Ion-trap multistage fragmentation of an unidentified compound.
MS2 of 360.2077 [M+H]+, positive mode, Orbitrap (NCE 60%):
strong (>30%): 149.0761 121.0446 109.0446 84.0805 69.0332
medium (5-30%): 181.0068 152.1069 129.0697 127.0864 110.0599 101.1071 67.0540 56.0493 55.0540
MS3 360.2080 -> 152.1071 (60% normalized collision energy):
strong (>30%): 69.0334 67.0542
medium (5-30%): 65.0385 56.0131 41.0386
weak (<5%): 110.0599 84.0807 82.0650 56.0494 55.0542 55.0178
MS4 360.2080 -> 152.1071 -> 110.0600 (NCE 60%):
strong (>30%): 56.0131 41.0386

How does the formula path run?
C20H27FN3O2+ -(C11H13FN2O)-> C9H14NO+ -(C3H6)-> C6H8NO+
FORMULA	C20H26FN3O2
SMILES	O=C(C1CC1)N1CCC(NC(=O)NCC2(c3ccc(F)cc3)CC2)CC1
